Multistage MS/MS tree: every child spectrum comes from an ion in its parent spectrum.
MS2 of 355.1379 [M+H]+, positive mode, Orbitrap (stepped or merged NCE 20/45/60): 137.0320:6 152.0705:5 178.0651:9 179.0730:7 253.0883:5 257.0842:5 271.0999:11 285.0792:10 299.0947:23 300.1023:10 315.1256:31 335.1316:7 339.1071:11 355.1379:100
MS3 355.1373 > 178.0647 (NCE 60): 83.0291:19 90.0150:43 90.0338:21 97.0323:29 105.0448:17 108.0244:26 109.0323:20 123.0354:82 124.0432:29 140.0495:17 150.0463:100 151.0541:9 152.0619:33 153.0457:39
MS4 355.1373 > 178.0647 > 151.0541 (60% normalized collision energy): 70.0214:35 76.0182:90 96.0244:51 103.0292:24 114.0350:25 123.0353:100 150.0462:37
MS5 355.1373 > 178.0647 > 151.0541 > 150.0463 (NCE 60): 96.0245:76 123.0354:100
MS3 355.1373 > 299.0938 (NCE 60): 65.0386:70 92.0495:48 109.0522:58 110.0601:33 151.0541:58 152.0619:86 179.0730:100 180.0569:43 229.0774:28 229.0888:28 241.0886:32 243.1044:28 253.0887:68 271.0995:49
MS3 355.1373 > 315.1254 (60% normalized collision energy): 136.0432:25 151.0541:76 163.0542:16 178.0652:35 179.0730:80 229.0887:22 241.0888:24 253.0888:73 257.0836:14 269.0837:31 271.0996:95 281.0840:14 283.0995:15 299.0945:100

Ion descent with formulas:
C16H18F3N4O2+ -(CH6F2)-> C15H12FN4O2+
C16H18F3N4O2+ -(F2H2)-> C16H16FN4O2+
Formula: C16H17F3N4O2. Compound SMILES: COc1ccc(Nc2ncc(C(F)(F)F)c(NC3CC3)n2)cc1OC.
